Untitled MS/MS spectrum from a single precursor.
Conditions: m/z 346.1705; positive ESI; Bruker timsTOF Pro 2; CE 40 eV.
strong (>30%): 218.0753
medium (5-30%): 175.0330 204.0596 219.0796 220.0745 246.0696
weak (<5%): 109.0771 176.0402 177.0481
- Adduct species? [M+H]+
- Give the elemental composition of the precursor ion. C17H24N5OS+
- Top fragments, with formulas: 246.0696 C12H12N3OS+, 218.0753 C11H12N3S+, 204.0596 C10H10N3S+, 175.0330 C9H7N2S+
- Which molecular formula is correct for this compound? C17H23N5OS
- Note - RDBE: 9
- Detected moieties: amide, tertiary amine, piperazine, thiophene, pyrimidine
- Structure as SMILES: n1c(C)cc(N(C)CC(=O)N2CCN(C)CC2)nc1-c1cccs1
